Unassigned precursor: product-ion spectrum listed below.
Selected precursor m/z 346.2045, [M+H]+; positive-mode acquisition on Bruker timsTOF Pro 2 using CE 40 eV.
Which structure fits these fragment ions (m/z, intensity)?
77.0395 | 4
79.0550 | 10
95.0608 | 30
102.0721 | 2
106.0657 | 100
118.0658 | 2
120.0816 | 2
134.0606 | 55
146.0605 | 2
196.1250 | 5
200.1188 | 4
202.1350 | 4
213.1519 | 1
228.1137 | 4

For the [M+H]+ case the neutral comes to 346.2045 - 1.0073 = 345.1972 Da.
Accurate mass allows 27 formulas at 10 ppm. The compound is C18H24FN5O (+2.1 ppm, 9 rings plus double bonds).
Observed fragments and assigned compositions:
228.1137 C13H14N3O+, loss of C5H11FN2
200.1188 C12H14N3+, loss of C6H11FN2O
196.1250 C10H15FN3+, loss of C8H10N2O
134.0606 C8H8NO+, loss of C10H17FN4
95.0608 C5H7N2+, loss of C13H18FN3O
Fragment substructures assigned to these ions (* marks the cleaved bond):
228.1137 *C1CC(CNC(=O)c2cc[nH]c2C2CC2)N(*)C1
196.1250 *CC1CC(F)CN1Cc1ccnn1C
134.0606 *C(=O)c1cc[nH]c1C1CC1
95.0608 *Cc1ccnn1C
With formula C18H24FN5O, the structure that explains the spectrum is Cn1nccc1CN1CC(F)CC1CNC(=O)c1cc[nH]c1C1CC1.
